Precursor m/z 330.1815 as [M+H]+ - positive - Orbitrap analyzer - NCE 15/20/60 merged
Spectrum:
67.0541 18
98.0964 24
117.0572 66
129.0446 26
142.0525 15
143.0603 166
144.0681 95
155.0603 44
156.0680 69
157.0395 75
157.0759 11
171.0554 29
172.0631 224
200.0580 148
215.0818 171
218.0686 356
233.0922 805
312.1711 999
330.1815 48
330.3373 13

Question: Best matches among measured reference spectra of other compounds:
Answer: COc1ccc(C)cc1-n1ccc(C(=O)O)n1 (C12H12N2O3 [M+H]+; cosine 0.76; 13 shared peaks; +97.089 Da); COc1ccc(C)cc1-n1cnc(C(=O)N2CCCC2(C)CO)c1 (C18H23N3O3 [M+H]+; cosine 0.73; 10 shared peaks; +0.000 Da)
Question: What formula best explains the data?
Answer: C18H23N3O3
Question: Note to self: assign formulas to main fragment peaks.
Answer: 312.1711 C18H22N3O2+, 215.0818 C12H11N2O2+, 172.0631 C10H8N2O+
Question: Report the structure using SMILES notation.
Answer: COc1ccc(C)cc1-n1ccc(C(=O)N(C)CC(O)C2CC2)n1
Question: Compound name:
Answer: N-(2-cyclopropyl-2-hydroxyethyl)-1-(2-methoxy-5-methylphenyl)-N-methyl-1H-pyrazole-3-carboxamide
